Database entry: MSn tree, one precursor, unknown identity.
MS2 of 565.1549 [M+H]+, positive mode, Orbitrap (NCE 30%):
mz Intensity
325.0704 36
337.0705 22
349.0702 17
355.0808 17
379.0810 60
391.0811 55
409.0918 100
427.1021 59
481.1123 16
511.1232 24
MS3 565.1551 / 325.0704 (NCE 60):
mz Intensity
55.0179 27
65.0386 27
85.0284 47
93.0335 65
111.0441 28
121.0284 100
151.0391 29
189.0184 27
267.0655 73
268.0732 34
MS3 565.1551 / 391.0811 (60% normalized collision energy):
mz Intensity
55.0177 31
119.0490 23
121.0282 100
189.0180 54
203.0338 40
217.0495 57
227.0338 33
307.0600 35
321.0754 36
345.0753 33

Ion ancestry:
C26H29O14+, minus C8H16O8 gives C18H13O6+
C26H29O14+, minus C4H14O7 gives C22H15O7+
Based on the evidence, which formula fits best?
C26H28O14
What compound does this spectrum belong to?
Vicenin-1
Which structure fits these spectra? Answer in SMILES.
O=c1cc(-c2ccc(O)cc2)oc2c(C3OC(CO)C(O)C(O)C3O)c(O)c(C3OCC(O)C(O)C3O)c(O)c12
In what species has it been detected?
Passiflora incarnata, Vicia faba, Vitex polygama and others
